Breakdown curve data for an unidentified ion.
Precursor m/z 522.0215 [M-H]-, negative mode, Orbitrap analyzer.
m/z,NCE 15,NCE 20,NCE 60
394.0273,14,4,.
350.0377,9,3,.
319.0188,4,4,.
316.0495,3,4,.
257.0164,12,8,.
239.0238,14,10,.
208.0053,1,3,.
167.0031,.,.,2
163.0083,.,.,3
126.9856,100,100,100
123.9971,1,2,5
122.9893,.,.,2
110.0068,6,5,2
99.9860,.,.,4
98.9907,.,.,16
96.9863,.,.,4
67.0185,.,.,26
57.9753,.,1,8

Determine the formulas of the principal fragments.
394.0273 C14H12N5O5S2-, 126.9856 C5H3O2S-, 98.9907 C4H3OS-, 67.0185 C4H3O-
Formula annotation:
C19H17N5O7S3
What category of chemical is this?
Beta lactams
Write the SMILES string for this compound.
CON=C(C(=O)NC1C(=O)N2C(C(=O)O)=C(CSC(=O)c3ccco3)CSC12)c1csc(N)n1
Name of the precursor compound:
Ceftiofur
